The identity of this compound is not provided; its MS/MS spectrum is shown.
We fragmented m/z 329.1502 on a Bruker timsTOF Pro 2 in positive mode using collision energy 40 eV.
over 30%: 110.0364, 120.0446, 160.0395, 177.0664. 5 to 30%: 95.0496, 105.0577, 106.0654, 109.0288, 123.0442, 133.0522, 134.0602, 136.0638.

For [M+H]+ the neutral molecule weighs 329.1502 - 1.0073 = 328.1429.
Candidates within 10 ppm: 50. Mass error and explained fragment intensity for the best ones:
C11H20N8O2S -0.2 ppm, 100%
C18H20N2O4 +1.9 ppm, 100%
C12H21N6O3P +5.0 ppm, 100%
C11H17FN8O3 +6.6 ppm, 100%
Equal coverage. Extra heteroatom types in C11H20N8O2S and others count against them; C18H20N2O4 stands (+1.9 ppm, RDBE 10).
Top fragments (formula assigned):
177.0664 C9H9N2O2+, loss of C9H12O2
160.0395 C9H6NO2+, loss of C9H15NO2
136.0638 C7H8N2O+, loss of C11H13O3
134.0602 C8H8NO+, loss of C10H13NO3
123.0442 C7H7O2+, loss of C11H14N2O2
120.0446 C7H6NO+, loss of C11H15NO3
110.0364 C6H6O2+, loss of C12H15N2O2
109.0288 C6H5O2+, loss of C12H16N2O2
95.0496 C6H7O+, loss of C12H14N2O3
Which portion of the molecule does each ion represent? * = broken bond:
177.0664 *CC(=O)Nc1ccc(C(N)=O)cc1
160.0395 *CC(=O)Nc1ccc(C(*)=O)cc1
136.0638 *Nc1ccc(C(N)=O)cc1
134.0602 *CC(=O)Nc1ccc(*)cc1
So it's CCCOc1ccc(OCC(=O)Nc2ccc(C(N)=O)cc2)cc1, which fits C18H20N2O4.
